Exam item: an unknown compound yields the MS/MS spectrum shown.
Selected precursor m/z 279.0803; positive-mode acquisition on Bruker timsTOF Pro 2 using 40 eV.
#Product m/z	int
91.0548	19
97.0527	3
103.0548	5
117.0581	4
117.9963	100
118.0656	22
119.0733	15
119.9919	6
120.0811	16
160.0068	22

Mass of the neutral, [M+H-NH3]+ basis: 279.0803 + 16.0193 = 295.0996 Da
Elemental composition C13H17N3O3S (+1.7 ppm, RDBE 7), picked from 35 formulas within 10 ppm.
Fragment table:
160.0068 C5H6NO3S+, loss of C8H9N
120.0811 C8H10N+, loss of C5H5NO3S
118.0656 C8H8N+, loss of C5H7NO3S
117.9963 C3H4NO2S+, loss of C10H11NO
91.0548 C7H7+, loss of C6H8N2O3S; benzyl/tropylium
Cleavage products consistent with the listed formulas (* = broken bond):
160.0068 *S(=O)(=O)c1c(C)noc1C
120.0811 *CC(N)c1ccccc1
118.0656 *CC(N)c1ccccc1
91.0548 *C(*)c1ccccc1
This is N-(2-amino-2-phenylethyl)-3,5-dimethyl-1,2-oxazole-4-sulfonamide (C13H17N3O3S): Cc1noc(C)c1S(=O)(=O)NCC(N)c1ccccc1
